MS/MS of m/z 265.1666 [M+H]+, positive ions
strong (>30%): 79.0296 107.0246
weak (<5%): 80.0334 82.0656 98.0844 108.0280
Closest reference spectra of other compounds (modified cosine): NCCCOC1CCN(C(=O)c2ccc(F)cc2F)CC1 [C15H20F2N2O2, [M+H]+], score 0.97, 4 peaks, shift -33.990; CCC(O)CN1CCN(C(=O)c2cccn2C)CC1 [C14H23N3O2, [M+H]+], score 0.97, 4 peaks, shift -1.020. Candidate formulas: C10H21FN4O3 (-1.7 ppm), C13H20N4O2 (+2.6 ppm), C12H24O6 (+7.7 ppm); 7 CHNOPSFCl formulas within 10 ppm. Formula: C13H20N4O2. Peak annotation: 107.0246 C5H3N2O+; 79.0296 C4H3N2+. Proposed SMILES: COCCN1CCCN(C(=O)c2cncnc2)CC1. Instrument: Bruker timsTOF Pro 2. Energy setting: 60 eV. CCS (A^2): 159.8.
